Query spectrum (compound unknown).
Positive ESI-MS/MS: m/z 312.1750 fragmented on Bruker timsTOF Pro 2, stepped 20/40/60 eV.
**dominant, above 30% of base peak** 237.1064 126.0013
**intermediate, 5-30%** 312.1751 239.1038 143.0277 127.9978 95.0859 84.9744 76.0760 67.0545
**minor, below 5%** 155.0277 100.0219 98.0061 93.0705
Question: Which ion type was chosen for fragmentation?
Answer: [M+H]+
Question: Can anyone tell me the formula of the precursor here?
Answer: C15H26N3O2S+
Question: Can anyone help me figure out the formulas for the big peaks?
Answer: 237.1064 C12H17N2OS+, 155.0277 C6H7N2OS+, 143.0277 C5H7N2OS+, 126.0013 C5H4NOS+, 98.0061 C4H4NS+, 95.0859 C7H11+, 76.0760 C3H10NO+, 67.0545 C5H7+
Question: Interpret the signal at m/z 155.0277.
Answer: C6H7N2OS+
Question: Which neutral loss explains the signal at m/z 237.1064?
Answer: C3H9NO
Question: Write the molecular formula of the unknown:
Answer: C15H25N3O2S
Question: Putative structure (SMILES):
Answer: C1CCCCC1(CNC(=O)c1csnc1C)N(C)CCO
Question: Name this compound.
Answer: N-({1-[(2-hydroxyethyl)(methyl)amino]cyclohexyl}methyl)-3-methyl-1,2-thiazole-4-carboxamide
